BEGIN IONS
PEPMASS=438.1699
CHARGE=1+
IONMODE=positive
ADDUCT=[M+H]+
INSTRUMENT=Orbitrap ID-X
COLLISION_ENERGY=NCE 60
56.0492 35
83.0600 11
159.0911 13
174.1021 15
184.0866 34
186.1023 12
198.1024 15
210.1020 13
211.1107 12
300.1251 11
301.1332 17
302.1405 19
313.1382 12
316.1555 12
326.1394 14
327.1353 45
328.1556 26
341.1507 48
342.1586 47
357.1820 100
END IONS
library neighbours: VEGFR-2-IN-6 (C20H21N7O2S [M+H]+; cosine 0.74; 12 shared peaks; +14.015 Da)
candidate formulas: C17H29Cl2F4N3O (+0.6 ppm), C16H23F4N7OS (+1.2 ppm), C20H27N3O6S (+1.3 ppm), C12H27Cl2F2N9O2 (-1.5 ppm), C21H23N7O2S (-1.8 ppm); 93 CHNOPSFCl formulas within 5 ppm
formula: C21H23N7O2S
fragments: 357.1820 C21H21N6+; 342.1586 C20H18N6+; 341.1507 C20H17N6+; 328.1556 C20H18N5+; 174.1021 C10H12N3+
class: Organic nitrogen compounds > Organonitrogen compounds > Amines
groups: aniline nitrogen, sulfonamide, benzene ring, pyrazole, pyrimidine
smiles: Cc1ccc(Nc2nccc(N(C)c3ccc4c(C)n(C)nc4c3)n2)cc1S(N)(=O)=O
name: Pazopanib
